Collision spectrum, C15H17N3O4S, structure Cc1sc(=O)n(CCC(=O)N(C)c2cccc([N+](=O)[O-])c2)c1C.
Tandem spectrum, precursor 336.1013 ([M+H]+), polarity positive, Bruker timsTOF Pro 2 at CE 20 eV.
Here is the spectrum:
207.0775:3[C10H11N2O3+] 186.0398:6 184.0438:100[C8H10NO2S+] 142.0331:9[C6H8NOS+] 130.0332:8[C5H8NOS+]
CCS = 177.0
